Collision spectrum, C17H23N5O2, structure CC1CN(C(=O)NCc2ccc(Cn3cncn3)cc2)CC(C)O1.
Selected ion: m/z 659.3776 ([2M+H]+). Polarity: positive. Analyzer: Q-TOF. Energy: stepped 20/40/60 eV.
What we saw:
98.096	55
116.107	469
142.087	81
146.060	63
261.160	999
330.192	939
CCS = 256.9
